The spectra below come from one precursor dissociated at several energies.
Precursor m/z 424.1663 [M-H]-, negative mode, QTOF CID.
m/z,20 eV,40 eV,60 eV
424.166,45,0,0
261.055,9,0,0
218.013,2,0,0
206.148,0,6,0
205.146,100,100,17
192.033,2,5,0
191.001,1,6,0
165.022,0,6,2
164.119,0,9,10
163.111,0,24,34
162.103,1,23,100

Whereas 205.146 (C11H17N4-) is the most intense fragment under gentle conditions, 162.103 (C9H12N3-) prevails under harsh ones.
Assigned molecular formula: C21H24ClN7O. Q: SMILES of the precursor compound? C(=O)(Nc1cnn(-c2ccccc2Cl)c1)N1CCn2c(C3CCCC3)nnc2C1C.
